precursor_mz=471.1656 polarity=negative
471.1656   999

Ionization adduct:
[M-H]-
Q: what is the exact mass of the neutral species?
472.1747
Possible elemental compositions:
C15H25F4N8O3P (+1.1 ppm), C26H24N4O5 (-3.8 ppm), C21H29F5O4S (+4.7 ppm), C19H32ClF2N2O5P (+4.9 ppm); 152 CHNOPSFCl formulas within 5 ppm
Top-ranked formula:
C26H24N4O5
Instrument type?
Orbitrap ID-X
Which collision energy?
NCE 20%
